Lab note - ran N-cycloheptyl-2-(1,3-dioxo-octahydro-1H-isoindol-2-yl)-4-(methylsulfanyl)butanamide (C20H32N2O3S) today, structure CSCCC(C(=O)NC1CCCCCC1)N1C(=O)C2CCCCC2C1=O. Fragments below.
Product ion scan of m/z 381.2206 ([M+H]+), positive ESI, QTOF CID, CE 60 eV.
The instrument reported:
STRONG [over 30%]: m/z 82.0299; 192.1030
MEDIUM [5 to 30%]: m/z 81.0712; 109.0657; 164.1078; 180.1031; 191.1185; 237.1237
Ion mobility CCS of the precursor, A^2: 194.4
